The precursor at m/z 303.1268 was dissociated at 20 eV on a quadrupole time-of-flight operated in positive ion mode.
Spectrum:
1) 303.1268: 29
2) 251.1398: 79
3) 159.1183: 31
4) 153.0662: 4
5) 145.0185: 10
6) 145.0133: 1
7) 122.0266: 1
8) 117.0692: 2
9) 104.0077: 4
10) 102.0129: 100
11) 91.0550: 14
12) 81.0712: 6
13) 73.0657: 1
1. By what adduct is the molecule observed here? [M+H]+
2. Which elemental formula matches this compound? C15H18N4OS
3. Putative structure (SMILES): O=C(Nc1nncs1)NC(c1ccccc1)C1CCCC1
